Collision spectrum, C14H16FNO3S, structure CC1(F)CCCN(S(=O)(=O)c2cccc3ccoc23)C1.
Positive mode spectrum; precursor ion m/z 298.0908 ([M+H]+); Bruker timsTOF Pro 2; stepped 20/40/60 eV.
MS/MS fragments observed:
strong (>30%): 89.039 117.034 180.996 278.086
medium (5-30%): 96.082 116.088 298.092
weak (<5%): 82.066 102.072 137.006 165.001 183.011 210.023
